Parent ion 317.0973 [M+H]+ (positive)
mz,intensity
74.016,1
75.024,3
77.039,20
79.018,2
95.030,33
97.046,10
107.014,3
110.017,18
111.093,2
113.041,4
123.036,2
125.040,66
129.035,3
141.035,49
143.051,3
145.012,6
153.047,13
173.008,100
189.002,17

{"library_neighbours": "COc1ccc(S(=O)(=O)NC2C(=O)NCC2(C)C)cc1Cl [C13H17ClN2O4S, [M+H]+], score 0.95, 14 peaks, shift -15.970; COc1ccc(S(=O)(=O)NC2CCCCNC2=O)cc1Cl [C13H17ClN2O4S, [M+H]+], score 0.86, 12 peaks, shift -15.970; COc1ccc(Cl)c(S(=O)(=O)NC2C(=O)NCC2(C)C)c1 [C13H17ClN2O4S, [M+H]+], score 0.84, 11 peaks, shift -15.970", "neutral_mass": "316.0893", "formula": "C13H17FN2O4S", "fragments": "189.002 C7H6FO3S+; 173.008 C7H6FO2S+; 125.040 C7H6FO+; 110.017 C6H3FO+; 95.030 C6H4F+", "smiles": "O=S(=O)(NC1C(=O)NCC1(C)C)c1ccc(OC)c(F)c1", "instrument": "Bruker timsTOF Pro 2", "collision_energy": "40 eV", "ccs": "169.4"}
